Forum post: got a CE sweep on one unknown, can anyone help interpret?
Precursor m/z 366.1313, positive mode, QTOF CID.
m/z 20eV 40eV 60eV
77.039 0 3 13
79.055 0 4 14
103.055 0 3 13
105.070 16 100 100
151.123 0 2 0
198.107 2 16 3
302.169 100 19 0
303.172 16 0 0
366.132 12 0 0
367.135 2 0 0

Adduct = [M+H]+
Fragments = 198.107 C9H16N3S+; 105.070 C8H9+; 103.055 C8H7+; 79.055 C6H7+; 77.039 C6H5+
Formula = C17H23N3O2S2
Smiles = Cc1ccccc1CS(=O)(=O)Nc1nnc(CC2CCCCC2)s1
Name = N-[5-(cyclohexylmethyl)-1,3,4-thiadiazol-2-yl]-1-(2-methylphenyl)methanesulfonamide
